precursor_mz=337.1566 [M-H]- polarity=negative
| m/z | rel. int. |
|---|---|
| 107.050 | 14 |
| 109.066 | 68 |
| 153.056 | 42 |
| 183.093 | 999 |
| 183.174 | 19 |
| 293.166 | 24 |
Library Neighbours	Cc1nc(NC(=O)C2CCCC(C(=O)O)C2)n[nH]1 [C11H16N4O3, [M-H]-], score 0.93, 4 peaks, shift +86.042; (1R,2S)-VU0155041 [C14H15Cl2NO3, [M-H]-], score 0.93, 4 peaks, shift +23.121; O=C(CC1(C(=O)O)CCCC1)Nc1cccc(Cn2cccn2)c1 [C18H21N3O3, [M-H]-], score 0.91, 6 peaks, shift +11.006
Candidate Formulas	C20H22N2O3 (+2.5 ppm), C15H28FO5P (-5.8 ppm), C10H26N8OS2 (-9.5 ppm); 45 CHNOPSFCl formulas within 10 ppm
Formula	C20H22N2O3
Fragments	183.093 C12H11N2-, 153.056 C8H9O3-, 109.066 C7H9O-
Name	1-({[2-methyl-5-(pyridin-4-yl)phenyl]carbamoyl}methyl)cyclopentane-1-carboxylic acid
Smiles	c1(-c2ccncc2)ccc(C)c(NC(=O)CC2(C(=O)O)CCCC2)c1
Instrument	Bruker timsTOF Pro 2
Collision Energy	40 eV
Ccs	187.7
